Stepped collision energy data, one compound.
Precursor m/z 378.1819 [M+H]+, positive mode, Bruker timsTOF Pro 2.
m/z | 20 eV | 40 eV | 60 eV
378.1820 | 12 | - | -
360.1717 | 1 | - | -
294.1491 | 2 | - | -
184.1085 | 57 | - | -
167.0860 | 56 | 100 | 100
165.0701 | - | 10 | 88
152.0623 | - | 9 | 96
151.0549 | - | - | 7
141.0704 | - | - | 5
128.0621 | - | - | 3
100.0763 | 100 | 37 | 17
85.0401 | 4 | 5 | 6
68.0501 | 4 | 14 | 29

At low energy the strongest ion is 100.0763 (C5H10NO+), but at high energy 167.0860 (C13H11+) outgrows it.
{"fragments": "184.1085 C8H14N3O2+; 167.0860 C13H11+; 165.0701 C13H9+; 100.0763 C5H10NO+; 68.0501 C4H6N+", "formula": "C22H23N3O3", "smiles": "COC1CC(c2nnc(C)o2)N(C(=O)C(c2ccccc2)c2ccccc2)C1", "name": "1-[(2R,4S)-4-methoxy-2-(5-methyl-1,3,4-oxadiazol-2-yl)pyrrolidin-1-yl]-2,2-diphenylethan-1-one"}
